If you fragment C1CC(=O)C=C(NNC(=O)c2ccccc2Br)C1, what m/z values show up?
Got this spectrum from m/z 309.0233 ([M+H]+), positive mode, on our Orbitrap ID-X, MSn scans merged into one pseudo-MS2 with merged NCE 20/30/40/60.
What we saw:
30-100%: 76.0306, 182.9439, 182.9551, 309.0232. 5-30%: 50.0151, 68.0127, 75.0228, 94.0411, 110.0599, 154.9489, 172.9596. 0-5%: 199.9704.
